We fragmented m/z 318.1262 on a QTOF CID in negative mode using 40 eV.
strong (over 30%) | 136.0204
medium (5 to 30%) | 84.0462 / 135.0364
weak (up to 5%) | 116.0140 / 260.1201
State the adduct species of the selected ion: [M-H]-. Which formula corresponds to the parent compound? C16H18FN3O3. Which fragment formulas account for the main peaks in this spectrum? 260.1201 C14H15FN3O-, 136.0204 C7H3FNO-, 84.0462 C4H6NO-. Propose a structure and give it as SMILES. N#Cc1ccc(OCC(=O)NCCCN2CCCC2=O)cc1F.
